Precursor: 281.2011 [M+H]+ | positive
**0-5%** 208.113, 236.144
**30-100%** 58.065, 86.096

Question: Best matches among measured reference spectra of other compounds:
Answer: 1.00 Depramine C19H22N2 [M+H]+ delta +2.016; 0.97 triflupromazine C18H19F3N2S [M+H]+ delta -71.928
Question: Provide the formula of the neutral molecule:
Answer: C19H24N2
Question: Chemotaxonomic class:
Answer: Benzazepines / Dibenzazepines
Question: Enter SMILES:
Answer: CN(C)CCCN1c2ccccc2CCc2ccccc21
Question: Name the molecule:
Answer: imipramine
Question: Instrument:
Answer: Orbitrap ID-X
Question: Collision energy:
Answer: NCE 30%
